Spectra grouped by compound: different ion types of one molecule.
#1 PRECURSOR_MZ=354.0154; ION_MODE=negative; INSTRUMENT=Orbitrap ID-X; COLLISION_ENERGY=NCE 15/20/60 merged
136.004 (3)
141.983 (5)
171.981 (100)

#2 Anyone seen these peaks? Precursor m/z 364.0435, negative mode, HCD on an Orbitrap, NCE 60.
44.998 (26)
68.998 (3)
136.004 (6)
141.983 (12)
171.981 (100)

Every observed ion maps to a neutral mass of 319.0460 from 354.0154 as [M+Cl]-, 319.0453 from 364.0435 as [M+HCOO]-.
Formula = C12H14ClNO7
Fragments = from the [M+Cl]- precursor, 171.981 C6H3ClNO3-
Smiles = CC1OC(Oc2ccc([N+](=O)[O-])cc2Cl)C(O)C(O)C1O
